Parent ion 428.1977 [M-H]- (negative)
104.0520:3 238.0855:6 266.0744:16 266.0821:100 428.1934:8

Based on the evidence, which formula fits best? C26H27N3O3. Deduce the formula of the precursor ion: C26H26N3O3-. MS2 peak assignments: 266.0821 C16H12NO3-, 238.0855 C15H12NO2-. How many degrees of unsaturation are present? 15. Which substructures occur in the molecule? amide; aniline nitrogen; benzene ring; piperazine. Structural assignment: O(CC(=O)N1CCN(c2ccccc2)CC1)c1cccc(C(=O)NCc2ccccc2)c1. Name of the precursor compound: N-benzyl-3-[2-oxo-2-(4-phenylpiperazin-1-yl)ethoxy]benzamide. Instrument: Bruker timsTOF Pro 2. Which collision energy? 20 eV. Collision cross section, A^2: 204.4.
